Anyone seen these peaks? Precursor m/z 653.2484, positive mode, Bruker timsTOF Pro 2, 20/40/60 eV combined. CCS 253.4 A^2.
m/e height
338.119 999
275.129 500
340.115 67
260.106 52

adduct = [2M+Na]+
formula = C18H21NO2S
smiles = c1cc(CC(=O)Nc2cccc(CS(C)=O)c2C)ccc1C
